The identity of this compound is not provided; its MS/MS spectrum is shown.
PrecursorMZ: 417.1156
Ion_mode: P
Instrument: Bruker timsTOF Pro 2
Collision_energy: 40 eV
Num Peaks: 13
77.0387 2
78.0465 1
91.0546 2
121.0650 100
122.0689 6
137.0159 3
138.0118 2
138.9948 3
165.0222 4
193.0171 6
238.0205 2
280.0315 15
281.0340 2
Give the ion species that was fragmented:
[M+H]+
Determine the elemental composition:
C20H21ClN4O2S
Deduced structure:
CCn1c(SCC(=O)NCc2ccc(OC)cc2)nnc1-c1ccc(Cl)cc1
